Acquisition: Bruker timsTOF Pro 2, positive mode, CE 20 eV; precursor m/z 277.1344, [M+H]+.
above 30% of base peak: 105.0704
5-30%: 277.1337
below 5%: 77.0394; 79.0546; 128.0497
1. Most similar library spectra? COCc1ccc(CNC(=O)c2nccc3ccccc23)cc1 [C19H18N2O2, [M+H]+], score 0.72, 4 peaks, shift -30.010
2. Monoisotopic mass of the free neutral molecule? 276.1274
3. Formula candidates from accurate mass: C15H17FN2O2 (-1.0 ppm), C6H19F2N6O2P (-1.4 ppm), C7H19ClF2N6O (-2.1 ppm), C8H17FN8S (-3.5 ppm); 21 CHNOPSFCl formulas within 10 ppm
4. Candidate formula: C15H17FN2O2
5. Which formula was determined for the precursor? C15H18FN2O2+
6. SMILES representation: Cc1ccoc1C(C)NC(C(N)=O)c1ccc(F)cc1
